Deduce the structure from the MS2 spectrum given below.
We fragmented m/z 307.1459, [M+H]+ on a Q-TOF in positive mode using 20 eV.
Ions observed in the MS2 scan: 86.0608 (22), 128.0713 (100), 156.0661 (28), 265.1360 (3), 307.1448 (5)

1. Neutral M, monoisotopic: 306.1380
2. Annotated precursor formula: C16H20FN2O3+
3. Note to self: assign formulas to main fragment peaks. 156.0661 C7H10NO3+, 128.0713 C6H10NO2+, 86.0608 C4H8NO+
4. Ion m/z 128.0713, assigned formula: C6H10NO2+
5. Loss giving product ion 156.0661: C9H10FN
6. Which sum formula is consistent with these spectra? C16H19FN2O3
7. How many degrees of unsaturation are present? 8
8. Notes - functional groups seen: amide, alcohol, benzene ring, pyrrolidine, aryl fluoride
9. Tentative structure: CC(=O)N1CC(O)CC1C(=O)NC1(c2ccccc2F)CC1
10. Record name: (2R,4R)-1-acetyl-N-[1-(2-fluorophenyl)cyclopropyl]-4-hydroxypyrrolidine-2-carboxamide
